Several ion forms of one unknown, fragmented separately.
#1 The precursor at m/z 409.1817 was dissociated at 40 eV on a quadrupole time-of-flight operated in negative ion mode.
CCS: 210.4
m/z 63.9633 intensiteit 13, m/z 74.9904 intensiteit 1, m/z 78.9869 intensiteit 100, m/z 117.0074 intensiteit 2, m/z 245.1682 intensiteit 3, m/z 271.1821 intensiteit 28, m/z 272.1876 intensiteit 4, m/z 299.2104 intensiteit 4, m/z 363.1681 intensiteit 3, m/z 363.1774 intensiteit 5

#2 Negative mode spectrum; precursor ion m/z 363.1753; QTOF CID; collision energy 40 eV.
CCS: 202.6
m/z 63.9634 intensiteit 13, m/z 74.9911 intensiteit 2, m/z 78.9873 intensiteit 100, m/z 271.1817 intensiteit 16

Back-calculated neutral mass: 364.1835 from 409.1817 as [M+HCOO]-, 364.1826 from 363.1753 as [M-H]-.
Q: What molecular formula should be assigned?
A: C19H28N2O3S
Q: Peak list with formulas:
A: from the [M+HCOO]- precursor, 363.1774 C19H27N2O3S-; 299.2104 C19H27N2O-; 271.1821 C17H23N2O-; 78.9869 CH3O2S-; 63.9633 O2S-
Q: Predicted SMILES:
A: O=C(NC1CCS(=O)(=O)C1)N1CCC(CCc2ccc(C)cc2)CC1
